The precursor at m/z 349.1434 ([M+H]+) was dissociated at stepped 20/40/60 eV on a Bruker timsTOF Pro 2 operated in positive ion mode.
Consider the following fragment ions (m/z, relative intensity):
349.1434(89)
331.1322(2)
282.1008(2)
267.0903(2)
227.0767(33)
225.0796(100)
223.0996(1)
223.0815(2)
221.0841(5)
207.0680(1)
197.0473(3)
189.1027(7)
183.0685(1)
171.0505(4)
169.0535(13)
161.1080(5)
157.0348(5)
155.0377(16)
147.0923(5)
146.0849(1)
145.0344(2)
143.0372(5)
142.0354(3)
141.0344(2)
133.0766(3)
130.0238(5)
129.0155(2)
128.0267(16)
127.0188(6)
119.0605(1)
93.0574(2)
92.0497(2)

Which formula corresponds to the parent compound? C17H21ClN4O2. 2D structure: Cc1nccc(N2CCCC(O)(Cc3nc(C4CC4)no3)C2)c1Cl. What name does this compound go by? 1-(3-chloro-2-methylpyridin-4-yl)-3-[(3-cyclopropyl-1,2,4-oxadiazol-5-yl)methyl]piperidin-3-ol.
